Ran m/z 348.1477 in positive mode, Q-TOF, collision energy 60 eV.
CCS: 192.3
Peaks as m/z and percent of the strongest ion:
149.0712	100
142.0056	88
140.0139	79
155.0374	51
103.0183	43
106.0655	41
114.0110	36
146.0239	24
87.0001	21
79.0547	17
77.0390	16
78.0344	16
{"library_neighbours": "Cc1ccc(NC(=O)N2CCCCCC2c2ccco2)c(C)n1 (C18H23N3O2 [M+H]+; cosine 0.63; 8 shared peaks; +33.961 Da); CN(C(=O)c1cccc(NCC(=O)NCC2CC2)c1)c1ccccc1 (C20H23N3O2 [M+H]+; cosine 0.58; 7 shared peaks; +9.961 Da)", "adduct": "[M+H]+", "formula": "C18H22ClN3O2", "fragments": "155.0374 C7H8ClN2+; 149.0712 C8H9N2O+; 142.0056 C6H5ClNO+; 140.0139 C9H2NO+; 103.0183 C7H3O+", "groups": "amide; benzene ring; aryl chloride", "smiles": "c1(N(C)C(=O)c2cc(Cl)cn2C)ccc(C(=O)NC(C)(C)C)cc1"}
